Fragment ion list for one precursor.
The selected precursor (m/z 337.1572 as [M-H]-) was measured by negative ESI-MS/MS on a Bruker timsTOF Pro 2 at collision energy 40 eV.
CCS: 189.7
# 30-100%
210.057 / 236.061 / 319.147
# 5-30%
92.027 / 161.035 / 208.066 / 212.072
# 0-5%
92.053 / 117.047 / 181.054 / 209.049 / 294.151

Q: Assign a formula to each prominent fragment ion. 319.147 C20H19N2O2-; 236.061 C14H8N2O2-; 210.057 C13H8NO2-. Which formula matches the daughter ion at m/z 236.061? C14H8N2O2-. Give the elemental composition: C20H22N2O3. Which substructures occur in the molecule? amide; benzene ring. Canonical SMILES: NC(=O)c1ccccc1NC(=O)c1cccc(OC2CCCCC2)c1.
